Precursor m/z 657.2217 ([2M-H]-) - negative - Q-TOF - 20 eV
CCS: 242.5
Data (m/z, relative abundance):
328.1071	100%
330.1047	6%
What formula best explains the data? C14H20ClN3O4
Main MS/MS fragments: 328.1071 C14H19ClN3O4-
double_bond_equivalents: 6
